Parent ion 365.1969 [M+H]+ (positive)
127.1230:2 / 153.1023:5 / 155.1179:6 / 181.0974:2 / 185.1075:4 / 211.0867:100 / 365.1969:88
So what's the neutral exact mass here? 364.1899
Suggest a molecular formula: C21H24N4O2
Which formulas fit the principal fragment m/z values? 211.0867 C13H11N2O+; 155.1179 C8H15N2O+; 153.1023 C8H13N2O+
Deduced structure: Cc1nc(NC(=O)N2CC(=O)NC3CCCCC32)ccc1-c1ccccc1
Which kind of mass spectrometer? Orbitrap ID-X
Which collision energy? 20% (normalized)
